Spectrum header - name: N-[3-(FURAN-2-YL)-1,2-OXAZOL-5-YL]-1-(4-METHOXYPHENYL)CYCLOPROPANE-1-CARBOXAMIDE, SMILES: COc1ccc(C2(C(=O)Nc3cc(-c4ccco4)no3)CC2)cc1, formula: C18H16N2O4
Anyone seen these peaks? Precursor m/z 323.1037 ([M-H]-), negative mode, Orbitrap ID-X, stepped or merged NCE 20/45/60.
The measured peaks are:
323.104 (100) 157.052 (10) 230.082 (8) 41.998 (6) 174.055 (5) 187.063 (5)
72.992 (5) 132.057 (4) 215.058 (3) 111.025 (3) 214.050 (3) 186.055 (3)
